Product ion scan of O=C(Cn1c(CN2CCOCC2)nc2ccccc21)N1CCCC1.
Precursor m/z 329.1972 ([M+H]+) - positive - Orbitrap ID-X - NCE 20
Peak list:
large (>30%)	329.1968 [C18H25N4O2+]
medium (5-30%)	100.0754 [C5H10NO+], 145.0757 [C9H9N2+], 204.1495 [C12H18N3+], 242.1286 [C14H16N3O+]
